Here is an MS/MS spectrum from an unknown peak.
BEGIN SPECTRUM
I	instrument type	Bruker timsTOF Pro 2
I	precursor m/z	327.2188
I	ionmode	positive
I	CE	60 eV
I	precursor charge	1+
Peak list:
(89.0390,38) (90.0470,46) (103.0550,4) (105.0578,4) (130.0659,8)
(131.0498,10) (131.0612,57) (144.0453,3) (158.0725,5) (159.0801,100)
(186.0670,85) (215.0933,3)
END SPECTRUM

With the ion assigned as [M+H]+, the free molecule has mass 327.2188 - 1.0073 = 326.2115.
Of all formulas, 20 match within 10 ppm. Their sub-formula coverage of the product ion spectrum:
C11H28ClFN8 +1.8 ppm, 42%
C19H26N4O +2.6 ppm, 100%
C14H26F4N4 +6.6 ppm, 42%
C12H23FN10 +7.4 ppm, 72%
Discriminating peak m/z 131.0498: C19H26N4O explains as C9H7O+; C12H23FN10 has no candidate.
Record: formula C19H26N4O; mass accuracy +2.6 ppm; RDBE 9; chosen by fragment support.
Observed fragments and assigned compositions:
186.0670 C10H8N3O+, loss of C9H19N
158.0725 C9H8N3+, loss of C10H19NO
131.0498 C9H7O+, loss of C10H20N4
130.0659 C9H8N+, loss of C10H19N3O
105.0578 C7H7N+, loss of C12H20N3O
90.0470 C7H6+, loss of C12H21N4O
89.0390 C7H5+, loss of C12H22N4O
Substructure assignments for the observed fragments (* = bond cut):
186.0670 *C(=O)Cc1ccc(-n2cnnc2)cc1
158.0725 *Cc1ccc(-n2cnnc2)cc1
90.0470 *Cc1ccc(*)cc1
89.0390 *Cc1ccc(*)cc1
Record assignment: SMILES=CC1(C)CN(C(=O)Cc2ccc(-n3cnnc3)cc2)CC(C)(C)C1; formula=C19H26N4O
